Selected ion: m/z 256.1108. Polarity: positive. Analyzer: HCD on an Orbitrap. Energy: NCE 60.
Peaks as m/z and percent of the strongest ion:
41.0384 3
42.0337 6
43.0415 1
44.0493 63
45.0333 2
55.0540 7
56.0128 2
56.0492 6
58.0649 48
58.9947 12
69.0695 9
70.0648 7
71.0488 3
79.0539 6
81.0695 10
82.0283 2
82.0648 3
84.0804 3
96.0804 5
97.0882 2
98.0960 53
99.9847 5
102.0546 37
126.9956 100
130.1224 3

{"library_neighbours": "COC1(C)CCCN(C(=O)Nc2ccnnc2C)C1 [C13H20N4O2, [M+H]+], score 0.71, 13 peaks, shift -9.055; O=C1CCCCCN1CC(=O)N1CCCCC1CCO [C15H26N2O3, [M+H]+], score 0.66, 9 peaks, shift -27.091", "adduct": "[M+H]+", "candidate_formulas": "C9H19FNO4P (-0.2 ppm), C6H18ClN7S (+0.9 ppm), C11H17N3O2S (-2.4 ppm); 9 CHNOPSFCl formulas within 5 ppm", "formula": "C11H17N3O2S", "groups": "methoxy; urea; thiazole", "smiles": "COC1CCCN(C(=O)Nc2nccs2)CC1"}
